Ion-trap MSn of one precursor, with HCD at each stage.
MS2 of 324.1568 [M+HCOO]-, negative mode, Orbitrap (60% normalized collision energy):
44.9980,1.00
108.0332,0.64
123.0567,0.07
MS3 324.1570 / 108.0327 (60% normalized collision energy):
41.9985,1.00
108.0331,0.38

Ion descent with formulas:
C15H22N3O5-, minus C10H18NO4 gives C5H4N2O-
Formula: C14H21N3O3
Name: 3-(4-ethyloxan-4-yl)-1-(2-methoxypyridin-3-yl)urea
Smiles: CCC1(NC(=O)Nc2cccnc2OC)CCOCC1
